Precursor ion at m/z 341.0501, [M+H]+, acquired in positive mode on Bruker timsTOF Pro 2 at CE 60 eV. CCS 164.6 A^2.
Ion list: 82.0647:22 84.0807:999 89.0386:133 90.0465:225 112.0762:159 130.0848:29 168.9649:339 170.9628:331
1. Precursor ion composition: C14H18BrN2O3+
2. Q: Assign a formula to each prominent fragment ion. 168.9649 C7H6Br+; 112.0762 C6H10NO+; 90.0465 C7H6+; 89.0386 C7H5+; 84.0807 C5H10N+
3. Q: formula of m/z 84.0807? C5H10N+
4. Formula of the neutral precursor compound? C14H17BrN2O3
5. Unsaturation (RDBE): 7
6. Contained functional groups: carboxylic acid; urea; benzene ring; piperidine; aryl bromide
7. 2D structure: O=C(O)C1CCCN(C(=O)NCc2ccccc2Br)C1
